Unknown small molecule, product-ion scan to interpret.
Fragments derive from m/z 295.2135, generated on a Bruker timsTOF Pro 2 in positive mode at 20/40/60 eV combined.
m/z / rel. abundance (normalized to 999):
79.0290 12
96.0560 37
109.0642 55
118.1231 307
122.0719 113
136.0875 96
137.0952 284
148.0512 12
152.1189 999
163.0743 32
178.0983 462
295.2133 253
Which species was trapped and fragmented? [M+H]+
Top-ranked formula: C15H26N4O2
Which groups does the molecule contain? alcohol; urea
Candidate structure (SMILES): CC(C)(C)c1ccc(NC(=O)NC(CO)C(C)(C)C)nn1
